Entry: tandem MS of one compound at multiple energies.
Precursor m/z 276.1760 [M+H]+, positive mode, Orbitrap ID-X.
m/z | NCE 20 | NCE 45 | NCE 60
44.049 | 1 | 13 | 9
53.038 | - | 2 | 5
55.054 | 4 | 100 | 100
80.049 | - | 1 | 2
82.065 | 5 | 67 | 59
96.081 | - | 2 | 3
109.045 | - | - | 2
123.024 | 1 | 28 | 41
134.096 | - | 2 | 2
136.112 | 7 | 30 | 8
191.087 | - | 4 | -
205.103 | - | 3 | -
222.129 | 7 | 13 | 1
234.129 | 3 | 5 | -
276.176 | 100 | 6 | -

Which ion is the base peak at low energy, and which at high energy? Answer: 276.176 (C17H23FNO+) and 55.054 (C4H7+), respectively.
- What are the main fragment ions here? 222.129 C13H17FNO+, 136.112 C9H14N+, 123.024 C7H4FO+, 82.065 C5H8N+, 55.054 C4H7+, 44.049 C2H6N+
- Determine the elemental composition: C17H22FNO
- Any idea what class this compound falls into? Organooxygen compounds / Carbonyl compounds
- Identify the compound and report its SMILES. O=C(CC1CCN(CC2CC2)CC1)c1ccc(F)cc1
